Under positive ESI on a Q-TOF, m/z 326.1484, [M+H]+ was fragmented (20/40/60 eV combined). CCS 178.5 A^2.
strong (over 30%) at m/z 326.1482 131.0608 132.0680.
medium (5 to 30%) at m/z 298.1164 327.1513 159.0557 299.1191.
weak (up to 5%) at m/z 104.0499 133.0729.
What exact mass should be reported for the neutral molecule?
325.1402
Report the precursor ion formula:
C16H19F3N3O+
Top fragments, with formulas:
298.1164 C14H15F3N3O+, 159.0557 C9H7N2O+, 131.0608 C8H7N2+, 104.0499 C7H6N+
Formula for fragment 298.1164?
C14H15F3N3O+
Which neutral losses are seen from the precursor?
C2H4 (ethylene) to 298.1164
Formula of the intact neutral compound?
C16H18F3N3O
Total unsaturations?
8
Substructures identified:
amide, pyridine, trifluoromethyl
Which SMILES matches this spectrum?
O=C(Cc1c[nH]c2ncccc12)N(CC1CCC1)CC(F)(F)F
